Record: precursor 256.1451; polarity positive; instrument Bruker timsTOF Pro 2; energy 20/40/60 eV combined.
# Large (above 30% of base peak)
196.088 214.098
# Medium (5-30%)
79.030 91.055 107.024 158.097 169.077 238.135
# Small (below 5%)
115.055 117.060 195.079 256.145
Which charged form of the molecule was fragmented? [M+H]+
Proposed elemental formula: C15H17N3O
Canonical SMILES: Cc1cccc(C(C)C)c1NC(=O)c1cnccn1
